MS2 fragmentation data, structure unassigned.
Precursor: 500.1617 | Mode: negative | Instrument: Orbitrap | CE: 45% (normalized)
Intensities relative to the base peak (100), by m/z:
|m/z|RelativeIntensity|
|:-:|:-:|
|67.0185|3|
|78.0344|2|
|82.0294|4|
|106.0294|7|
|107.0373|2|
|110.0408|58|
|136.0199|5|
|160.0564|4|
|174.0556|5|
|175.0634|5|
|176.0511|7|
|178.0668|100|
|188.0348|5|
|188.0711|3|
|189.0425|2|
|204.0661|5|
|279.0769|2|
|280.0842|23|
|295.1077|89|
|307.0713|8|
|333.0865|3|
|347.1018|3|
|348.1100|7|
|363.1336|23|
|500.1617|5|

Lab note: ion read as [M-H]-, so M = 500.1617 + 1.0073 = 501.1690 Da.
180 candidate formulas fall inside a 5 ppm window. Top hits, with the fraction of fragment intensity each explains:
C22H25FN7O4P 0.0 ppm, 100%
C23H25ClFN7O3 -0.3 ppm, 100%
C21H21F2N9O4 +1.0 ppm, 100%
C28H24FN3O5 -2.0 ppm, 100%
C28H24FN3O5 and C21H21F2N9O4 explain the fragments about equally well. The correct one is C28H24FN3O5 (-2.0 ppm, RDBE 18).
Formulas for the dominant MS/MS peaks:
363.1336 C21H19N2O4-, loss of C7H4FNO
348.1100 C20H16N2O4-, loss of C8H7FNO
307.0713 C17H11N2O4-, loss of C11H12FNO
295.1077 C17H15N2O3-, loss of C11H8FNO2
280.0842 C16H12N2O3-, loss of C12H11FNO2
178.0668 C10H9FNO-, loss of C18H14N2O4
110.0408 C6H5FN-, loss of C22H18N2O5
Output: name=Cabozantinib; formula=C28H24FN3O5; smiles=COc1cc2nccc(Oc3ccc(NC(=O)C4(C(=O)Nc5ccc(F)cc5)CC4)cc3)c2cc1OC
